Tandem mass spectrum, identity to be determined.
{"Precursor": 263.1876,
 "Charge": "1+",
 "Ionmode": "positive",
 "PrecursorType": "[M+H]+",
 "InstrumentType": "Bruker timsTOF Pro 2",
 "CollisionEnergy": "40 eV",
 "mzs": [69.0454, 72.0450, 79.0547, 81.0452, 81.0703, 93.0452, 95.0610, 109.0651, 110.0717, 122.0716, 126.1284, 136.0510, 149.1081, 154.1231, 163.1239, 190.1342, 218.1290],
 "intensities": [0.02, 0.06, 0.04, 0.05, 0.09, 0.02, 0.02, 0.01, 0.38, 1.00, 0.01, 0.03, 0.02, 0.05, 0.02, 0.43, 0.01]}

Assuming [M+H]+, subtracting the adduct gives 263.1876 - 1.0073 = 262.1803 Da for the neutral.
Tolerance 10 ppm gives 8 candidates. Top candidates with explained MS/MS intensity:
C12H27N2O2P -2.6 ppm, 93%
C13H27ClN2O -3.3 ppm, 69%
C14H22N4O +3.7 ppm, 100%
C7H19FN10 +9.6 ppm, 53%
Record: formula C14H22N4O; mass accuracy +3.7 ppm; RDBE 6; chosen by fragment support.
Peak-by-peak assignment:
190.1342 C11H16N3+, loss of C3H7NO
154.1231 C9H16NO+, loss of C5H7N3
122.0716 C6H8N3+, loss of C8H15NO
110.0717 C5H8N3+, loss of C9H15NO
81.0703 C6H9+, loss of C8H14N4O
81.0452 C4H5N2+, loss of C10H18N2O
72.0450 C3H6NO+, loss of C11H17N3
Assign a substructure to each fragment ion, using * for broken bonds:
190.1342 *C1(CNc2ccnc(C)n2)CCCC1
154.1231 *CC1(C(=O)N(C)C)CCCC1
122.0716 *CNc1ccnc(C)n1
110.0717 *Nc1ccnc(C)n1
Compound: C1CCCC1(CNc1ccnc(C)n1)C(=O)N(C)C; Formula: C14H22N4O
